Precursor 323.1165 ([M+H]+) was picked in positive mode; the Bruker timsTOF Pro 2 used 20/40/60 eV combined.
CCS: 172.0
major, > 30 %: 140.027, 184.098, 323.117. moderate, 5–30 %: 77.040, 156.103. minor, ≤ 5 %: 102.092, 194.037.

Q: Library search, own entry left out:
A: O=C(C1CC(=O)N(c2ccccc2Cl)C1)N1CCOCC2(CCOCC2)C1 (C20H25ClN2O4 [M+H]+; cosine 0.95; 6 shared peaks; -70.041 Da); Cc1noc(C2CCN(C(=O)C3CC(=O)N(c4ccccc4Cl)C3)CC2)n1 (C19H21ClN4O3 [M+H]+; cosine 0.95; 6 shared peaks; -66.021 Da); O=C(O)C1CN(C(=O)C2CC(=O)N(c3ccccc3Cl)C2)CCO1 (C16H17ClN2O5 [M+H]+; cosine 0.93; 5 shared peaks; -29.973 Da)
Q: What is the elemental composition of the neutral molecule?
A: C16H19ClN2O3
Q: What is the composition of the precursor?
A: C16H20ClN2O3+
Q: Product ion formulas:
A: 184.098 C9H14NO3+, 156.103 C8H14NO2+, 140.027 C7H7ClN+, 102.092 C5H12NO+, 77.040 C6H5+
Q: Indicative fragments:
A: 77.040 = phenyl
Q: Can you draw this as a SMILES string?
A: O=C(C1CC(=O)N(c2ccccc2Cl)C1)N1CCCOCC1
